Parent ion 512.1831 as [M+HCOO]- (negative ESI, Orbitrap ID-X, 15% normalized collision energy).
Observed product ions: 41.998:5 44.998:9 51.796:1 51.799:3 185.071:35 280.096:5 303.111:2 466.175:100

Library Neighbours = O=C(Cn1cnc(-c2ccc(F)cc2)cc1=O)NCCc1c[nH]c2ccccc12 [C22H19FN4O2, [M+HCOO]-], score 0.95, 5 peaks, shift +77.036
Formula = C28H25N3O4
Fragments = 44.998 CHO2-, 41.998 CNO-
Smiles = CN1C(=O)c2ccccc2C(C(=O)NCCc2c[nH]c3ccccc23)C1c1ccc2c(c1)OCO2
